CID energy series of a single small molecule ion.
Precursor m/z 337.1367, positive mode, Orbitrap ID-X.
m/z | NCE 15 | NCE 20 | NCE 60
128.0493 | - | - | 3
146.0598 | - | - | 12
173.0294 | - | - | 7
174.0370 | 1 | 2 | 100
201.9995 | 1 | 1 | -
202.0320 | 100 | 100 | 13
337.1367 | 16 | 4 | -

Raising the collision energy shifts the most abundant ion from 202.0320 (C11H8NOS+) to 174.0370 (C10H8NS+).
{"adduct": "[M+H]+", "formula": "C20H20N2OS", "smiles": "Cc1cc(C)c(NC(=O)CSc2nccc3ccccc23)c(C)c1"}
